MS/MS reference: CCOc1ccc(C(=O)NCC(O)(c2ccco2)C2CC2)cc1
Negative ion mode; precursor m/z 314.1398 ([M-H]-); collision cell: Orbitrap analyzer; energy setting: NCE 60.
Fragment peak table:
strong (>30%): 67.0183 93.0338 108.0208 120.0210 124.0398
